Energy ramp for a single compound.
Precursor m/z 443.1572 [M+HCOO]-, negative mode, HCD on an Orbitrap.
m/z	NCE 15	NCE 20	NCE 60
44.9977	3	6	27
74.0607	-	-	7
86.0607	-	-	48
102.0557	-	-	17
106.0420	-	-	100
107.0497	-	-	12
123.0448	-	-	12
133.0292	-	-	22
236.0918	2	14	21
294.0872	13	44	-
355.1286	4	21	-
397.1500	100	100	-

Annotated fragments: 397.1500 C20H21N4O5-; 294.0872 C16H12N3O3-; 236.0918 C12H14NO4-; 133.0292 C8H5O2-; 123.0448 C7H7O2-; 107.0497 C7H7O-; 102.0557 C4H8NO2-; 86.0607 C4H8NO-. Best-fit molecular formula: C20H22N4O5. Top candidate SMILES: CN(C)C(=O)COC(=O)Cc1ccc(OC(=O)c2ccc(N=C(N)N)cc2)cc1. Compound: Camostat Mesilate.
